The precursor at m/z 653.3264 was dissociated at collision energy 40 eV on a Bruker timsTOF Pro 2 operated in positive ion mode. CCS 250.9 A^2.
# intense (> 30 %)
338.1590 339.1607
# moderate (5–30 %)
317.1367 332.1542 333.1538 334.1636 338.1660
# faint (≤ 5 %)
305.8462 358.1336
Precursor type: [2M+Na]+. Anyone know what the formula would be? C16H21N5O2. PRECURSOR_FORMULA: C32H42N10NaO4+.
